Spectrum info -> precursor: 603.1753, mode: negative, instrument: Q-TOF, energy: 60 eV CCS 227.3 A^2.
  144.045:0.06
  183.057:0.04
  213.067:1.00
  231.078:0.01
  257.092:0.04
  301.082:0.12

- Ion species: [2M-H]-
- MolecularFormula: C15H14N2O5
- Parent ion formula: C30H27N4O10-
- Substructures: carboxylic acid, amide, benzene ring, pyridine, morpholine
- Inferred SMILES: O=C(O)C1CN(C(=O)c2cc(O)nc3ccccc23)CCO1
